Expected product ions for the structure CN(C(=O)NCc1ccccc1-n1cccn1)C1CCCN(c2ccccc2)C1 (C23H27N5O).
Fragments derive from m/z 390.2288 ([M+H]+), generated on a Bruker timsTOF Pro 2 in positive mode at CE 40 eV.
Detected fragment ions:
130.065 5 = C9H8N+
132.081 6 = C9H10N+
157.077 57 = C10H9N2+
158.097 7 = C11H12N+
160.113 100 = C11H14N+
200.083 2 = C11H10N3O+
217.134 3 = C13H17N2O+
